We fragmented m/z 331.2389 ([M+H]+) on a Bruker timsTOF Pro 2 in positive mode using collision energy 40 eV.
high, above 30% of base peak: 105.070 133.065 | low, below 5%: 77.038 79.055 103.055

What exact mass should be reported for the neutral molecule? 330.2307
What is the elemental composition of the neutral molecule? C20H30N2O2
Top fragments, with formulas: 133.065 C9H9O+, 105.070 C8H9+
What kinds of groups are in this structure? amide, tertiary amine, benzene ring, piperidine, morpholine
Structure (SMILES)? Cc1cccc(C(=O)N2CCC(CCN3CCOCC3)CC2)c1C
